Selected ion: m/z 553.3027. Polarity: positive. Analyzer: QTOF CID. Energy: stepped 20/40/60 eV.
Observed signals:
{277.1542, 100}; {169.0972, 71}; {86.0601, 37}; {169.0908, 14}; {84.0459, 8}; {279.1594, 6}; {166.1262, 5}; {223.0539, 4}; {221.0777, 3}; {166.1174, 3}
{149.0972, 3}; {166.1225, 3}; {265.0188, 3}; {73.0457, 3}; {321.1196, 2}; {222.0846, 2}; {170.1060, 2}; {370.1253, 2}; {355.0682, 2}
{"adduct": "[2M+H]+", "formula": "C15H20N2O3", "precursor_ion": "C30H41N4O6+", "fragments": "277.1542 C15H21N2O3+, 169.0972 C8H13N2O2+, 86.0601 C4H8NO+", "smiles": "Cc1ccccc1OCC(C)NC(=O)C1CCC(=O)N1", "name": "N-[1-(2-methylphenoxy)propan-2-yl]-5-oxopyrrolidine-2-carboxamide"}
